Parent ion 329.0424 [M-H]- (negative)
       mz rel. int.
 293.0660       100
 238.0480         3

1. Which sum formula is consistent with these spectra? C13H10ClF3N4O
2. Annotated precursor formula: C13H9ClF3N4O-
3. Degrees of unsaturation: 9
4. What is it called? 1-[2-chloro-5-(trifluoromethyl)phenyl]-N-(4H-1,2,4-triazol-3-yl)cyclopropane-1-carboxamide
5. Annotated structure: Clc1ccc(C(F)(F)F)cc1C1(C(=O)Nc2nnc[nH]2)CC1
6. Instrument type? Bruker timsTOF Pro 2
7. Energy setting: 20 eV
8. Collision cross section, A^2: 169.2
